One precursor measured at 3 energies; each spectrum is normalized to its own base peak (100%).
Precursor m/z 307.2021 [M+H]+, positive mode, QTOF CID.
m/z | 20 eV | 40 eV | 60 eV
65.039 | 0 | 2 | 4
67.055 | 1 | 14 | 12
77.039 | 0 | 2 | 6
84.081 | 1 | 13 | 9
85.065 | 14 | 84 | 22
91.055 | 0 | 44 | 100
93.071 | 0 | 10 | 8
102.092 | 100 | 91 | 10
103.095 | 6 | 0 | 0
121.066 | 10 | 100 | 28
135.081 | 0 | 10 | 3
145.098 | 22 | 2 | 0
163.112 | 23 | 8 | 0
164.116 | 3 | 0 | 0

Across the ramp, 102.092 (C5H12NO+) is the base peak at the low end and 91.055 (C7H7+) at the high end.
Q: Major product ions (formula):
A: 163.112 C11H15O+, 145.098 C6H13N2O2+, 121.066 C8H9O+, 102.092 C5H12NO+, 93.071 C7H9+, 91.055 C7H7+, 85.065 C5H9O+, 84.081 C5H10N+
Q: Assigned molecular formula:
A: C17H26N2O3
Q: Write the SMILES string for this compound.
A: COc1ccccc1CC(C)(C)NC(=O)NCC1CCCO1
